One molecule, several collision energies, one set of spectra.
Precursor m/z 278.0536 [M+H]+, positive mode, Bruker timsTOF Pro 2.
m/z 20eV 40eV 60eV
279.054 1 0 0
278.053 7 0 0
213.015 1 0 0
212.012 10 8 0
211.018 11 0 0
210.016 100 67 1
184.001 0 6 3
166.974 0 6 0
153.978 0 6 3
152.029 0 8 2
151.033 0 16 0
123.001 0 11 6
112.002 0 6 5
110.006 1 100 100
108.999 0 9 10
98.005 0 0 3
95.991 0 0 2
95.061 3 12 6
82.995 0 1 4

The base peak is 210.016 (C8H8N3S2+) when the collision energy is low and 110.006 (C5H4NS+) when it is high.
Top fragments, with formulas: 210.016 C8H8N3S2+, 110.006 C5H4NS+, 95.061 C5H7N2+. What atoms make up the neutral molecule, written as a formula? C11H11N5S2. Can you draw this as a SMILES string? c1csc(-c2nnc(SCCn3cccn3)[nH]2)c1.
